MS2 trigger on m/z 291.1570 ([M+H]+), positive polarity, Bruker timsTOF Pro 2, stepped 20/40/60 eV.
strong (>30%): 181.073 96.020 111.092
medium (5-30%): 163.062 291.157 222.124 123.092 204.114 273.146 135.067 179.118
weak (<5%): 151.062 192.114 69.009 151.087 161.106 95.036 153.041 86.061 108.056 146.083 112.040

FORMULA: C13H18N6O2
SMILES: C1(NC(=O)c2nc[nH]n2)CCOC1c1c(C)nn(C)c1C
